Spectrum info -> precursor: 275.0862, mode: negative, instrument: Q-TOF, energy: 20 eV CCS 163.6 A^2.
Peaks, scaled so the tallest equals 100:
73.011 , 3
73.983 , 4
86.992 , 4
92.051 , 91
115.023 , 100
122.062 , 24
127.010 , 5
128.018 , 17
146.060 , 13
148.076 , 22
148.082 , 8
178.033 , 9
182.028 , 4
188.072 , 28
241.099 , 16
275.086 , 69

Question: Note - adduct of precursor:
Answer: [M-H]-
Question: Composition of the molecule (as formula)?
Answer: C14H16N2O2S
Question: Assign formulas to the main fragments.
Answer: 182.028 C8H8NO2S-; 178.033 C9H8NOS-; 148.076 C9H10NO-; 146.060 C9H8NO-; 128.018 C5H6NOS-; 127.010 C5H5NOS-; 122.062 C7H8NO-; 92.051 C6H6N-
Question: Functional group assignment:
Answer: amide; thioether; benzene ring
Question: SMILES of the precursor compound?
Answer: Cc1cc(CSC(C)C(=O)Nc2ccccc2)on1
